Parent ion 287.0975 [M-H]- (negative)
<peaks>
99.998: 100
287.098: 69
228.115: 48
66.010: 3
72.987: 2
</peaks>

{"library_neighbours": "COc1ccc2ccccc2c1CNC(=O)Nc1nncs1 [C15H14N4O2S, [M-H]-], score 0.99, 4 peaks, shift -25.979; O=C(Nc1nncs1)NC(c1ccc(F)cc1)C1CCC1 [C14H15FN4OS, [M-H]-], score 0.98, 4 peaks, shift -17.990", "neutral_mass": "288.1045", "candidate_formulas": "C14H16N4OS (+1.0 ppm), C13H18ClFN2O2 (+2.4 ppm), C11H23ClFO3P (-3.3 ppm), C9H16F4N4S (+5.5 ppm), C7H21N4O4PS (+9.2 ppm); 37 CHNOPSFCl formulas within 10 ppm", "formula": "C14H16N4OS", "fragments": "99.998 C2H2N3S-", "smiles": "O=C(NCC1CCCc2ccccc21)Nc1nncs1", "name": "1-[(1,2,3,4-tetrahydronaphthalen-1-yl)methyl]-3-(1,3,4-thiadiazol-2-yl)urea", "instrument": "Bruker timsTOF Pro 2", "collision_energy": "20/40/60 eV combined", "ccs": "172.4"}
